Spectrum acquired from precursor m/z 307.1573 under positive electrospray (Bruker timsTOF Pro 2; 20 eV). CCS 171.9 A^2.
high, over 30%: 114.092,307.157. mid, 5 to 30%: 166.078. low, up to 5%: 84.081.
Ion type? [M+H]+. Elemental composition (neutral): C15H19FN4O2. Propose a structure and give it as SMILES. CCN1CCOCC1C(=O)Nc1nc2cc(F)ccc2n1C.
